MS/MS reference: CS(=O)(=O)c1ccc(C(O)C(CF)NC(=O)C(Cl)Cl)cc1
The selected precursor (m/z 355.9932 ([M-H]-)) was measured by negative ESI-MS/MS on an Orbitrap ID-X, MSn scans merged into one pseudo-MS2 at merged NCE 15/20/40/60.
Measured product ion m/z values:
185.027 (100, C8H9O3S-), 119.050 (93), 78.985 (56, CH3O2S-), 335.986 (54, C12H12Cl2NO4S-), 183.011 (33, C8H7O3S-), 168.996 (24, C7H5O3S-), 355.992 (22, C12H13Cl2FNO4S-), 151.967 (21, C4H4Cl2NO-), 218.988 (21), 63.962 (17, O2S-), 82.945 (14, CHCl2-), 121.029 (9), 155.017 (8, C7H7O2S-), 41.998 (7, CNO-), 227.038 (7, C10H11O4S-), 170.004 (6), 264.033 (4, C12H10NO4S-), 272.039 (4, C11H11FNO4S-), 252.033 (3, C11H10NO4S-), 105.034 (3, C7H5O-)
